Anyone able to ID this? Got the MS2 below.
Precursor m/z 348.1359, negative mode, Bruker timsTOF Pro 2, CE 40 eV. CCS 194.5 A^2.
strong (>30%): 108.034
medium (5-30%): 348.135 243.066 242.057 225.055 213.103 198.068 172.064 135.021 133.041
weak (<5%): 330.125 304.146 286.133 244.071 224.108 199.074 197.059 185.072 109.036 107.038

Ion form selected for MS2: [M-H]-. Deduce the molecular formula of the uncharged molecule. C20H19N3O3. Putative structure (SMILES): c1(=O)cc(C)[nH]cc1C(=O)Nc1cccn(Cc2ccc(C)cc2)c1=O. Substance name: 6-methyl-N-{1-[(4-methylphenyl)methyl]-2-oxo-1,2-dihydropyridin-3-yl}-4-oxo-1,4-dihydropyridine-3-carboxamide.
